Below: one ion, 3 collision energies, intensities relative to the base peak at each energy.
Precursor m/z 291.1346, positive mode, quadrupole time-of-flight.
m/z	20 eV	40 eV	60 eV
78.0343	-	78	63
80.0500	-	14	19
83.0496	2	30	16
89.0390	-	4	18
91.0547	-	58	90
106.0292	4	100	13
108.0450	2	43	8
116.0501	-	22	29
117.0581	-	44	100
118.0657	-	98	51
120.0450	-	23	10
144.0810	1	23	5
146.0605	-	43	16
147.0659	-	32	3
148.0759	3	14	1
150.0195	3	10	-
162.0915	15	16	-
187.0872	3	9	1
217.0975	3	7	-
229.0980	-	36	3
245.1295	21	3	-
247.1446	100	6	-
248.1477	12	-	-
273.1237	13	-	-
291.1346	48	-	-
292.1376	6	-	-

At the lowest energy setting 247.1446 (C14H19N2O2+) is the base peak; at the highest, 117.0581 (C8H7N+) is.
What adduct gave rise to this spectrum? [M+H]+. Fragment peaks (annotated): 273.1237 C15H17N2O3+, 247.1446 C14H19N2O2+, 245.1295 C14H17N2O2+, 229.0980 C13H13N2O2+, 148.0759 C9H10NO+, 146.0605 C9H8NO+, 120.0450 C7H6NO+, 118.0657 C8H8N+. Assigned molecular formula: C15H18N2O4. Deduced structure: O=C(O)c1cc(C(=O)N(CC2CCOC2)C2CC2)ccn1.
